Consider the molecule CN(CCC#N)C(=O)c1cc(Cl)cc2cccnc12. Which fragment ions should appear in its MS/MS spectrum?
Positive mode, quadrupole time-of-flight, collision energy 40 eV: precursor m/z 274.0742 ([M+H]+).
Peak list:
Intense [>30%]:
162.0110 / 190.0058
Moderate [5-30%]:
127.0423
Faint [<5%]:
126.0346
